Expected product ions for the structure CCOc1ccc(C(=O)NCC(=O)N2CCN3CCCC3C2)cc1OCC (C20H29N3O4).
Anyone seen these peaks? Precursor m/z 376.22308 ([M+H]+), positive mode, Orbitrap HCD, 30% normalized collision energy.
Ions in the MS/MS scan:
127.12266 999
165.05441 53
193.08563 814
250.10696 93
